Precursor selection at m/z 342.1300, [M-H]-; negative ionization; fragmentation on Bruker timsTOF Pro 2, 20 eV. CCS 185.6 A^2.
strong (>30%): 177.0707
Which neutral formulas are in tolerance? C15H22FN3O3S (+2.0 ppm), C9H23FN7O2PS (+5.0 ppm), C13H30NO3PS2 (-9.3 ppm); 60 CHNOPSFCl formulas within 10 ppm
Proposed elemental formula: C15H22FN3O3S
What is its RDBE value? 6
Which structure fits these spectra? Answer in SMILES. C1CN(C(=O)NCc2ccc(F)c(C)c2)CCC1NS(C)(=O)=O
Library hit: N-[(4-fluoro-3-methylphenyl)methyl]-4-methanesulfonamidopiperidine-1-carboxamide
